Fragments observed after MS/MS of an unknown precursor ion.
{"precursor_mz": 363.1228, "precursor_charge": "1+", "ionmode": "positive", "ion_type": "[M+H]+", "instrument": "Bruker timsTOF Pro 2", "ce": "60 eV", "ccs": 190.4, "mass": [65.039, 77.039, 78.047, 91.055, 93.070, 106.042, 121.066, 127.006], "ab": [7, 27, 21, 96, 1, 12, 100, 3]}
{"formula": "C17H19ClN4O3", "smiles": "COc1cccc(CNC(=O)c2nc(N3CCOCC3)ncc2Cl)c1", "name": "5-chloro-N-[(3-methoxyphenyl)methyl]-2-(morpholin-4-yl)pyrimidine-4-carboxamide"}
